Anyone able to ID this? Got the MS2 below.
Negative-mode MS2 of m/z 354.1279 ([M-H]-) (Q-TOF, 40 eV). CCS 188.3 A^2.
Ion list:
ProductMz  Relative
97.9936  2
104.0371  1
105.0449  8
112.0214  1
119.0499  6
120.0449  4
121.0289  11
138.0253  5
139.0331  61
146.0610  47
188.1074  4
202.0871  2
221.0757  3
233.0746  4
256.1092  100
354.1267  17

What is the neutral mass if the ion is [M-H]-? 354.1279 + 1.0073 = 355.1352 Da.
There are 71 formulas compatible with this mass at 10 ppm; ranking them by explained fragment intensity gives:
C9H19F2N9O2S +0.4 ppm, 100%
C19H21N3O2S -0.8 ppm, 100%
C16H22FN3O3S -4.0 ppm, 100%
Parsimony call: C19H21N3O2S (-0.8 ppm, RDBE 11) beats C9H19F2N9O2S, which covers the fragments equally but needs more heteroatom kinds.
The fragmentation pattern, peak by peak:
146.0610 C9H8NO-, loss of C10H12N2OS
139.0331 C6H7N2S-, loss of C13H13NO2
121.0289 C7H5O2-, loss of C12H15N3S
119.0499 C8H7O-, loss of C11H13N3OS
105.0449 C6H5N2-, loss of C13H15NO2S
Parts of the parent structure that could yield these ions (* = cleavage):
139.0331 *Nc1nc(C2CC2)cs1
Output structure O=C(Nc1nc(C2CC2)cs1)C1CCCN(C(=O)c2ccccc2)C1, formula C19H21N3O2S.
